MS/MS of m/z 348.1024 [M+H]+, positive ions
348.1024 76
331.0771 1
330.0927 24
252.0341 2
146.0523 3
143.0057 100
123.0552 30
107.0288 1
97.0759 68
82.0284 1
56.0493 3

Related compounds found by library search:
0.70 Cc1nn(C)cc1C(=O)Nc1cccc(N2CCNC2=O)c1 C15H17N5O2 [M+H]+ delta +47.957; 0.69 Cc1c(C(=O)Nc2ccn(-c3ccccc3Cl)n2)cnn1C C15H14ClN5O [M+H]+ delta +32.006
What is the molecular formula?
C16H15ClFN5O
Fragment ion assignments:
330.0927 C16H14ClFN5+; 143.0057 C7H5ClF+; 123.0552 C6H7N2O+; 97.0759 C5H9N2+
Functional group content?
amide; benzene ring; pyrazole; aryl fluoride; aryl chloride
Resolved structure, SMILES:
Cc1nn(C)cc1C(=O)Nc1ccn(Cc2c(F)cccc2Cl)n1
MS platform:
Orbitrap ID-X
Collision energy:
merged NCE 20/30/60
